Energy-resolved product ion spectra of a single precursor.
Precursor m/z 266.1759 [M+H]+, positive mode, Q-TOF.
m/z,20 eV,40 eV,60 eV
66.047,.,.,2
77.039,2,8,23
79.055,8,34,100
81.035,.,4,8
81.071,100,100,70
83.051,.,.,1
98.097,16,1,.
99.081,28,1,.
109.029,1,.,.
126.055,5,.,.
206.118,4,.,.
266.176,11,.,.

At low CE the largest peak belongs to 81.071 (C6H9+); by high CE, 79.055 (C6H7+) is largest.
{"fragments": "99.081 C6H11O+; 98.097 C6H12N+; 81.071 C6H9+; 79.055 C6H7+; 77.039 C6H5+", "formula": "C15H23NO3", "smiles": "CC(C)OC1CC(NC(=O)Cc2ccoc2)C1(C)C"}
